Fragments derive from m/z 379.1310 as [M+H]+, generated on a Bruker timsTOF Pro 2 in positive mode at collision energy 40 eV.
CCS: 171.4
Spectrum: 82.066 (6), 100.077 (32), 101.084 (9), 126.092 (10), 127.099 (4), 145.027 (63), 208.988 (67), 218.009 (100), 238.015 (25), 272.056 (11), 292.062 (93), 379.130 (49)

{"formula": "C16H21F3N2O3S", "smiles": "O=S(=O)(c1ccccc1C(F)(F)F)N1CCCC1CN1CCOCC1"}
